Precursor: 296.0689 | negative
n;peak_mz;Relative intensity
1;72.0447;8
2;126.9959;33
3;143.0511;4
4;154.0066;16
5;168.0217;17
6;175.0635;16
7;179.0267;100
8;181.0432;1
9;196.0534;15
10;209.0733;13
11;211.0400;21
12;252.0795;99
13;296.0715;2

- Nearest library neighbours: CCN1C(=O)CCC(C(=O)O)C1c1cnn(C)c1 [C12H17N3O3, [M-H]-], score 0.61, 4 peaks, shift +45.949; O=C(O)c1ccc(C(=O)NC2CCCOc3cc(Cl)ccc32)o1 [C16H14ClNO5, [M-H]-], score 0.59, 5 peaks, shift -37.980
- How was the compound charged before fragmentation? [M-H]-
- Monoisotopic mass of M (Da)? 297.0768
- Possible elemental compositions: C14H16ClNO4 (-2.1 ppm), C12H15ClF3NO2 (+6.2 ppm), C12H12F5NO2 (-8.9 ppm), C20H11NO2 (-9.4 ppm); 44 CHNOPSFCl formulas within 10 ppm
- Anyone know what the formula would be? C14H16ClNO4
- Neutral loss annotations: CO2 (carbon dioxide) to 252.0795
- Notes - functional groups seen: carboxylic acid; amide; benzene ring; aryl chloride
- Report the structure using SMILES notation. CC(C(=O)O)C(=O)NC1CCCOc2cc(Cl)ccc21
- Instrument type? Bruker timsTOF Pro 2
- CE: 20/40/60 eV combined
- Collision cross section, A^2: 238.4
